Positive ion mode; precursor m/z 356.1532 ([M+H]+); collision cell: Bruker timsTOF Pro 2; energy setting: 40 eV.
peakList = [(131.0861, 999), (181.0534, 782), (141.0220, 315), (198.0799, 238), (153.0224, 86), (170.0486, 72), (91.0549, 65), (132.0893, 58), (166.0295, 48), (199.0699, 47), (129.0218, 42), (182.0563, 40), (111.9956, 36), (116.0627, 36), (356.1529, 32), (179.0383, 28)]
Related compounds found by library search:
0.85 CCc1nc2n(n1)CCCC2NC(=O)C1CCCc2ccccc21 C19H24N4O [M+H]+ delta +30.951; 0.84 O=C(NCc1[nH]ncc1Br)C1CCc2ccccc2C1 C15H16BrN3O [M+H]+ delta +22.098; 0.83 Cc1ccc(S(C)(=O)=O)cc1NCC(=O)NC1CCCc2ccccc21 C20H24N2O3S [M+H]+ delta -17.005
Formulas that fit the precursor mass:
C20H22ClN3O (+2.2 ppm), C12H20F3N5O4 (-2.3 ppm), C11H23F5N3O2P (+3.2 ppm), C10H20ClF2N9O (+3.3 ppm), C15H19F6N3 (-6.7 ppm); 55 CHNOPSFCl formulas within 10 ppm
What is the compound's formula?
C20H22ClN3O
Give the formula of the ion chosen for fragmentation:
C20H23ClN3O+
Inferred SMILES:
C1CCc2cc(CC(=O)NC3CCN(c4ncccc4Cl)C3)ccc21
Common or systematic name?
N-[1-(3-chloropyridin-2-yl)pyrrolidin-3-yl]-2-(2,3-dihydro-1H-inden-5-yl)acetamide
